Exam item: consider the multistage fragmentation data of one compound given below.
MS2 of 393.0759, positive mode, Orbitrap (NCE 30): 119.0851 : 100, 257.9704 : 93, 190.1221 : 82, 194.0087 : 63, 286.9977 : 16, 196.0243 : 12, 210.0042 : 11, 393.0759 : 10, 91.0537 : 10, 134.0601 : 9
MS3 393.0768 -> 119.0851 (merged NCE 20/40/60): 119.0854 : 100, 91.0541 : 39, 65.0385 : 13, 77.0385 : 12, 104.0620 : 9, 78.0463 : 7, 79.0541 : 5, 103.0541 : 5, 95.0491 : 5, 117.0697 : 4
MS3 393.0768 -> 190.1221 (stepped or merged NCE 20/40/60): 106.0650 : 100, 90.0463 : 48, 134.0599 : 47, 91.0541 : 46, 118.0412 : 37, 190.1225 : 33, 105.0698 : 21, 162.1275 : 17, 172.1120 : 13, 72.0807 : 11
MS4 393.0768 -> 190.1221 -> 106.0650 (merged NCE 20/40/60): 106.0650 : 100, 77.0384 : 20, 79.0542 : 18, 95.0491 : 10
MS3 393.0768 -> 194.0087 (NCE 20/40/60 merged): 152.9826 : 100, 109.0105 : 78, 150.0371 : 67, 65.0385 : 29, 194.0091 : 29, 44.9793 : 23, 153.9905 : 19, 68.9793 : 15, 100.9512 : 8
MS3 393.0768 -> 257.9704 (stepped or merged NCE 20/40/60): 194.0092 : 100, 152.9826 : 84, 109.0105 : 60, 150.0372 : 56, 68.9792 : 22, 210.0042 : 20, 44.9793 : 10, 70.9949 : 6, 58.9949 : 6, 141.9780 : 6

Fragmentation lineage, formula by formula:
C18H21N2O2S3+ -(C9H10N2O2S3)-> C9H11+
C18H21N2O2S3+ -(C9H13NO2S)-> C9H8NS2+
C18H21N2O2S3+ -(C9H13N)-> C9H8NO2S3+
Precursor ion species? [M+H]+
Formula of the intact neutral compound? C18H20N2O2S3
Which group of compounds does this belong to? Benzene and substituted derivatives / Xylenes
Proposed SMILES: Cc1ccc(C)c(CNS(=O)(=O)c2cc(-c3csc(C)n3)sc2C)c1
